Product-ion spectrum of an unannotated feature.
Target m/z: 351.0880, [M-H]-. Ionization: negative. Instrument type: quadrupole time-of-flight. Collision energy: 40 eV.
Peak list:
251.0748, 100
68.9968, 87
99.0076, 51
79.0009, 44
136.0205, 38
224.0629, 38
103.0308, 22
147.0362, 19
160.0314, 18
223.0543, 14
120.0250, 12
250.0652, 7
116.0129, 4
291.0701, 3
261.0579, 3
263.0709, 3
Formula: C16H12F4N4O
Smiles: Fc1ccc2c(NCc3cccnc3OCC(F)(F)F)ncnc2c1
